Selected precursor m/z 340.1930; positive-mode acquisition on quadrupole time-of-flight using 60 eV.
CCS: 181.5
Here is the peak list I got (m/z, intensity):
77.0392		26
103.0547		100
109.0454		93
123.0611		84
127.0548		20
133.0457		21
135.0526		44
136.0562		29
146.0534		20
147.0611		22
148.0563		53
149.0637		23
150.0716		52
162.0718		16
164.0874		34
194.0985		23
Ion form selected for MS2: [M+H]+. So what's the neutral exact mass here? 339.1846. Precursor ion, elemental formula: C18H27FNO4+. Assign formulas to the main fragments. 194.0985 C11H13FNO+, 164.0874 C10H11FN+, 150.0716 C9H9FN+, 148.0563 C9H7FN+, 136.0562 C8H7FN+, 123.0611 C8H8F+, 109.0454 C7H6F+, 103.0547 C8H7+. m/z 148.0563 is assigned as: C9H7FN+. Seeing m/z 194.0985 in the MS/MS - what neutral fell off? C7H14O3. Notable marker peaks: 109.0454 = fluorobenzyl. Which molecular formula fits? C18H26FNO4. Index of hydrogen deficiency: 6. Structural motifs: alcohol; tertiary amine; benzene ring; morpholine; aryl fluoride. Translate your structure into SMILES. OC(COC1CCOCC1)CN1CCOC(c2cccc(F)c2)C1. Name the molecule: 1-[2-(3-fluorophenyl)morpholin-4-yl]-3-(oxan-4-yloxy)propan-2-ol.
